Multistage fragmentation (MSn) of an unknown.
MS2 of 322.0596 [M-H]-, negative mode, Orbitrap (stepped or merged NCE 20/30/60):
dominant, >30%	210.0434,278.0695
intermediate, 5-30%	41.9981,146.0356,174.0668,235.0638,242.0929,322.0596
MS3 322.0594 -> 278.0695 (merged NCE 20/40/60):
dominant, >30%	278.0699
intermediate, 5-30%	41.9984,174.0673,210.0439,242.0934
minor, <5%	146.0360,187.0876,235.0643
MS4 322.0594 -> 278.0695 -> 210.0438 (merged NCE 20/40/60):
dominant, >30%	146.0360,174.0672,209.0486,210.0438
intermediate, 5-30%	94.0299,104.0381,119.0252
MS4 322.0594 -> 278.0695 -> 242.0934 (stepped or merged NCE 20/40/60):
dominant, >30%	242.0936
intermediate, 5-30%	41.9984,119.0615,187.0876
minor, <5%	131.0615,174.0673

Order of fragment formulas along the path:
C14H13ClN3O4- -(CO2)-> C13H13ClN3O2- -(C4H4O)-> C9H9ClN3O-
C14H13ClN3O4- -(CO2)-> C13H13ClN3O2- -(ClH)-> C13H12N3O2-
Give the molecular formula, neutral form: C14H14ClN3O4. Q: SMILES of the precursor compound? O=C1NCCN1c1cc(NC(=O)C2(C(=O)O)CC2)ccc1Cl.
